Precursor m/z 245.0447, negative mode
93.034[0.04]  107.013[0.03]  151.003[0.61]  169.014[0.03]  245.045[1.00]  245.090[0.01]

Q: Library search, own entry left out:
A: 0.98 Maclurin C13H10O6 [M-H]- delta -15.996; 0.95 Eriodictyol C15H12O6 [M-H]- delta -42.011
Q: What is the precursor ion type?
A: [M-H]-
Q: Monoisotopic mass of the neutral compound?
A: 246.0528
Q: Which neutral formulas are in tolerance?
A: C8H11ClN4O3 (0.0 ppm), C7H11N4O4P (+0.8 ppm), C8H10F4O4 (+1.8 ppm), C13H10O5 (-3.4 ppm), C6H15FN2O3S2 (+4.7 ppm); 11 CHNOPSFCl formulas within 5 ppm
Q: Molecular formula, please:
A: C13H10O5
Q: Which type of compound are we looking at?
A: Benzenoids / Benzene and substituted derivatives
Q: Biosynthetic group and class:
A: Polyketides; Phloroglucinols
Q: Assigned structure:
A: O=C(c1ccc(O)cc1)c1c(O)cc(O)cc1O
Q: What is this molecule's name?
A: iriflophenone
Q: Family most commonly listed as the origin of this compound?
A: Iridaceae
Q: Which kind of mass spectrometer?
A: Orbitrap ID-X
Q: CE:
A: NCE 20
